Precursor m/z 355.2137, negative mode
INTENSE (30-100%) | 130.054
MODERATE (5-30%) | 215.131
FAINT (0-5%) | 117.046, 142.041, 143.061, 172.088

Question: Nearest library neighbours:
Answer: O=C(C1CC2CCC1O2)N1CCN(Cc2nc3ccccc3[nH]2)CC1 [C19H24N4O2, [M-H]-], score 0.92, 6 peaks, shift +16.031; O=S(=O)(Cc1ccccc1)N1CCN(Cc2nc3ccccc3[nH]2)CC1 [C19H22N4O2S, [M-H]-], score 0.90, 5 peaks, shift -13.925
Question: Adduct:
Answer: [M-H]-
Question: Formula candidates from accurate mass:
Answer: C16H33FO7 (-0.2 ppm), C20H28N4O2 (-0.7 ppm), C13H25FN10O (+3.6 ppm), C12H33ClN8S (-7.8 ppm); 33 CHNOPSFCl formulas within 10 ppm
Question: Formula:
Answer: C20H28N4O2
Question: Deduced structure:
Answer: O=C(CCC1CCCCO1)N1CCN(Cc2nc3ccccc3[nH]2)CC1
Question: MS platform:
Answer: Bruker timsTOF Pro 2
Question: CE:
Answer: 60 eV
Question: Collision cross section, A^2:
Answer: 182.6
